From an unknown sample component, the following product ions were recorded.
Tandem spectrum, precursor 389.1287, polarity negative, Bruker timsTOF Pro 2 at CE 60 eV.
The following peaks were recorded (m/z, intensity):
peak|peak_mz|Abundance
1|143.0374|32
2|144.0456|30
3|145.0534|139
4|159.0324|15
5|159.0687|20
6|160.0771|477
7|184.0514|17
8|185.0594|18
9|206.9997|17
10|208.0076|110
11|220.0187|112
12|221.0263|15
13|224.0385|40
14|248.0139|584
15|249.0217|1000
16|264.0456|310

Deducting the [M-H]- adduct from the precursor gives 389.1287 + 1.0073 = 390.1360 Da.
Accurate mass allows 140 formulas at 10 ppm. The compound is C18H22N4O4S (-0.5 ppm, 10 rings plus double bonds).
Key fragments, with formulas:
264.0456 C11H10N3O3S-, loss of C7H11NO
248.0139 C10H6N3O3S-, loss of C8H15NO
224.0385 C10H10NO3S-, loss of C8H11N3O
220.0187 C9H6N3O2S-, loss of C9H15NO2
208.0076 C9H6NO3S-, loss of C9H15N3O
160.0771 C10H10NO-, loss of C8H11N3O3S
Cleavage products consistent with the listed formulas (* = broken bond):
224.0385 *S(=O)(=O)c1ccc2c(c1)C(C)(C)C(=O)N2
160.0771 *c1ccc2c(c1)C(C)(C)C(=O)N2
Formula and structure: C18H22N4O4S; o1c(CC2CCCC2)nnc1NS(=O)(=O)c1ccc2c(c1)C(C)(C)C(=O)N2
